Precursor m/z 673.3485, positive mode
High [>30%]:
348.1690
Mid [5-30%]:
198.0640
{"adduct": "[2M+Na]+", "neutral_mass": "325.1790", "formula": "C19H23N3O2", "groups": "amide; benzene ring", "smiles": "CC(C)=CC1C(C(=O)NCc2nc(-c3ccccc3)no2)C1(C)C", "instrument": "Bruker timsTOF Pro 2", "collision_energy": "stepped 20/40/60 eV", "ccs": "256.8"}
